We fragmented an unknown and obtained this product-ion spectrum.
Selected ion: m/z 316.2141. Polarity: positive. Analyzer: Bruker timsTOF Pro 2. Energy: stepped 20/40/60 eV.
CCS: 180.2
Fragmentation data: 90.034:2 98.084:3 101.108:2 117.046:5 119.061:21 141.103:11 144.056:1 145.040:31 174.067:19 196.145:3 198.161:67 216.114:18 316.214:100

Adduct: [M+H]+. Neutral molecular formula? C17H25N5O. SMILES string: CC(CNC(=O)c1nc2ccccc2[nH]1)CN1CCN(C)CC1.
